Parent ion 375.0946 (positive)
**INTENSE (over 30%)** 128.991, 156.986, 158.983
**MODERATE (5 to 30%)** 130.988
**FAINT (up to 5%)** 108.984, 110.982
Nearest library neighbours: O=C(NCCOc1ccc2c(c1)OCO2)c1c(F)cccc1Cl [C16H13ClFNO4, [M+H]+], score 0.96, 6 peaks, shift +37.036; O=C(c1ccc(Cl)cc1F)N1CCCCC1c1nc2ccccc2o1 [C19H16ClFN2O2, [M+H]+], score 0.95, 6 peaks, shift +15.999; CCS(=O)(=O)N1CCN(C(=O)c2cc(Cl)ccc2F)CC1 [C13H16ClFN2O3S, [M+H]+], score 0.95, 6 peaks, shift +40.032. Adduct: [M+H]+. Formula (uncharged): C16H20ClFN2O3S. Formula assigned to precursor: C16H21ClFN2O3S+. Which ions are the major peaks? 128.991 C6H3ClF+; 108.984 C6H2Cl+. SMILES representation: O=C(c1ccc(F)cc1Cl)N1CCC(N2CCS(=O)(=O)CC2)CC1. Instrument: Bruker timsTOF Pro 2. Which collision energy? 60 eV. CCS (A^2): 178.5.
